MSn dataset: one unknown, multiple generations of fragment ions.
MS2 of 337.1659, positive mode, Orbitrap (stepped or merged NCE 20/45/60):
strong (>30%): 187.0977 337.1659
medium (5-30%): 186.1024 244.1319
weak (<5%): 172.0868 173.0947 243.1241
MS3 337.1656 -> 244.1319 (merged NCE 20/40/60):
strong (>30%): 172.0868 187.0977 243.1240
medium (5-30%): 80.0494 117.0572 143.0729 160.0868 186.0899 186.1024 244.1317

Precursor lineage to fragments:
C19H21N4O2+ -(C6H5O)-> C13H16N4O+
Question: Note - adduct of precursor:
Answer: [M+H]+
Question: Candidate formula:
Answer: C19H20N4O2
Question: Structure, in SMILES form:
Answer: CC(Oc1ccccc1)C(=O)NCc1cc(-c2ccncc2)nn1C
